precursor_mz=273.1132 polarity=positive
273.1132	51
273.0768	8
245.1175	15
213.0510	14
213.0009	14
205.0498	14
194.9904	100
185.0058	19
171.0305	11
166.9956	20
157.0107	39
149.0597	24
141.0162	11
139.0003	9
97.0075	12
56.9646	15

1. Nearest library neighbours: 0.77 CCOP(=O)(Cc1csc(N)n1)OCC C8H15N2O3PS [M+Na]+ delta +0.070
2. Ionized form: [M+H-2H2O]+
3. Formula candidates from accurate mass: C9H20N6O4S (+1.2 ppm), C12H17ClN8 (+1.9 ppm), C16H20O6 (+3.5 ppm), C11H22Cl2N6 (-4.0 ppm); 20 CHNOPSFCl formulas within 5 ppm
4. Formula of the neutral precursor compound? C16H20O6
5. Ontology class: Phenylpropanoids and polyketides / Isocoumarins and derivatives
6. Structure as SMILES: COc1cc(OC)c2c(=O)oc(CC(O)CC(C)O)cc2c1
7. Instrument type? Orbitrap ID-X
8. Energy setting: NCE 20/30/60 merged
